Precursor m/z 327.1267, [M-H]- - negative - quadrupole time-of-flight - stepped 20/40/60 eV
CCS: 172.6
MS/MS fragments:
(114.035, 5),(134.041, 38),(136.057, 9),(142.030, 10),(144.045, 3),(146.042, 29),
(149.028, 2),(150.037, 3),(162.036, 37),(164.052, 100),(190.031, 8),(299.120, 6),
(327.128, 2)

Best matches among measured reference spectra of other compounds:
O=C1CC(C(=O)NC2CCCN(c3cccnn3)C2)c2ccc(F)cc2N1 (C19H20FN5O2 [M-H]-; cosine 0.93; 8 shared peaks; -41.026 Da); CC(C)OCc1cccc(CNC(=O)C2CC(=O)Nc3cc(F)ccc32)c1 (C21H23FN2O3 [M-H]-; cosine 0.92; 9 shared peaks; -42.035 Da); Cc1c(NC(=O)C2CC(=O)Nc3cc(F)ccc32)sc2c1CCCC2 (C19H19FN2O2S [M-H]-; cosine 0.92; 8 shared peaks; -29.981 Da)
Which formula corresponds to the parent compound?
C17H17FN4O2
Degrees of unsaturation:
11
Canonical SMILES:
C#CCCC1(CCNC(=O)CC2C(=O)Nc3c(F)cccc32)N=N1
